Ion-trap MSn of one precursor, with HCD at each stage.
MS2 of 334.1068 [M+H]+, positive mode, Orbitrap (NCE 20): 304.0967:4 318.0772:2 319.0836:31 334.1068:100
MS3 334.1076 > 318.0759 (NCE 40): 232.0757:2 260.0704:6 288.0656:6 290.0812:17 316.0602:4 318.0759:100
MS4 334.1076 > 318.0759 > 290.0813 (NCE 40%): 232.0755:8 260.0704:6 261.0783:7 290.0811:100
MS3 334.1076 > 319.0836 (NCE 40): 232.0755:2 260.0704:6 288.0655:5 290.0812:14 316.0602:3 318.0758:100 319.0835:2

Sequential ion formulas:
C20H16NO4+ -(CH4)-> C19H12NO4+ -(CO)-> C18H12NO3+
C20H16NO4+ -(CH3)-> C19H13NO4+
Question: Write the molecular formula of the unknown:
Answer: C20H15NO4
Question: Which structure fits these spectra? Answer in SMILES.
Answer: CN1Cc2c(ccc3c2OCO3)-c2ccc3cc4c(cc3c21)OCO4
Question: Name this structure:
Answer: Dihydrosanguinarine
